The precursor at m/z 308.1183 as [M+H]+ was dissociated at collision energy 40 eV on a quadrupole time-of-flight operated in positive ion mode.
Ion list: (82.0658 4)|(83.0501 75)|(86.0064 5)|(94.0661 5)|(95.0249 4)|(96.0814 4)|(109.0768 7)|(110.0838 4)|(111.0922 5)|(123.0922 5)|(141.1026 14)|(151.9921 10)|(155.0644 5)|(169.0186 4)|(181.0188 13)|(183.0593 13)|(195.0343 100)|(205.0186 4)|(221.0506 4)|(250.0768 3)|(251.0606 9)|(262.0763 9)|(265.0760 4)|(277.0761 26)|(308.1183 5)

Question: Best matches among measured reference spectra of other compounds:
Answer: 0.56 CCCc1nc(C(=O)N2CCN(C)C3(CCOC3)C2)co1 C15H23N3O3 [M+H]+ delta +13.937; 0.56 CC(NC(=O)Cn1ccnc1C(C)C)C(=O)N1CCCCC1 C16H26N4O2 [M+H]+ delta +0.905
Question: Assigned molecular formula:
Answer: C13H17N5O2S
Question: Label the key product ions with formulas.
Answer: 277.0761 C12H13N4O2S+; 195.0343 C7H7N4OS+; 83.0501 C5H7O+
Question: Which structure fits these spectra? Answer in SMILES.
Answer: CN1CCN(c2nnc(-c3ccon3)s2)CC12CCOC2
